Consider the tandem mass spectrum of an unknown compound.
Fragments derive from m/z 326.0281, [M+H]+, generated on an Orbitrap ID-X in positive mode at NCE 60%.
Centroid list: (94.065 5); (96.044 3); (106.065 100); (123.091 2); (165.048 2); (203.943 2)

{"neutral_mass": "325.0207", "precursor_ion": "C14H14Cl2N3S+", "fragments": "106.065 C7H8N+; 94.065 C6H8N+", "formula": "C14H13Cl2N3S", "rdbe": "9", "groups": "aniline nitrogen; benzene ring; pyridine; aryl chloride", "smiles": "S=C(NCCc1ccccn1)Nc1ccc(Cl)c(Cl)c1", "name": "N-(3,4-dichlorophenyl)-N'-[2-(2-pyridinyl)ethyl]thiourea"}
